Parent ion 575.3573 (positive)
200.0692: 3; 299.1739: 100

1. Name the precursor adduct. [2M+Na]+
2. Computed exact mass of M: 276.1838
3. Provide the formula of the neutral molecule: C16H24N2O2
4. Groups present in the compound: methoxy, urea, benzene ring
5. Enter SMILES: C1CC1C(C)N(C)C(=O)NCc1cccc(COC)c1
6. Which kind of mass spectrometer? Bruker timsTOF Pro 2
7. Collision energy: stepped 20/40/60 eV
8. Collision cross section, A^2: 224.7
